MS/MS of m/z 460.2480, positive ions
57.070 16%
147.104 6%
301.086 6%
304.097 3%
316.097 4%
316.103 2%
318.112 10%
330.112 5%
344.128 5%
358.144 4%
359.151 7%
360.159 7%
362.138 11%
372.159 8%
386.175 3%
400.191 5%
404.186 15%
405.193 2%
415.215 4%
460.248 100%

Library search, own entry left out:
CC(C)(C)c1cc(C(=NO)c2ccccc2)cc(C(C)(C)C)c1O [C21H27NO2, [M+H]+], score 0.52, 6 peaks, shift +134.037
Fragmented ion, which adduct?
[M+H]+
Elemental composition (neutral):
C29H33NO4
Which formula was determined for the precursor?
C29H34NO4+
Label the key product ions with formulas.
404.186 C25H26NO4+; 362.138 C22H20NO4+; 57.070 C4H9+
Which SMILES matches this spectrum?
CC(C)(C)c1cc(-c2cc(-c3ccc(C(=O)O)cc3)ccc2OCCO)ccc1N1CCCC1
Which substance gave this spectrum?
Trifarotene
MS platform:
Orbitrap ID-X
Which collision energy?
stepped or merged NCE 20/45/60
